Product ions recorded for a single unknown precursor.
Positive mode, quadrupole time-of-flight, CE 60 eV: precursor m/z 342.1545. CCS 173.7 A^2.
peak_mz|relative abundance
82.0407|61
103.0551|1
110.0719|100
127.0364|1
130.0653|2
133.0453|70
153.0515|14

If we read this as [M+H]+, the neutral should be 342.1545 - 1.0073 = 341.1472 Da.
Of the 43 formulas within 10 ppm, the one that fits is C15H18F3N5O (+2.6 ppm, RDBE 8).
Fragment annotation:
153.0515 C9H7F2+, loss of C6H12FN5O
133.0453 C9H6F+, loss of C6H13F2N5O
The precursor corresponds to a C15H18F3N5O species with structure CCn1ncc(CNC(=O)NC(C)c2ccccc2C(F)(F)F)n1.
Record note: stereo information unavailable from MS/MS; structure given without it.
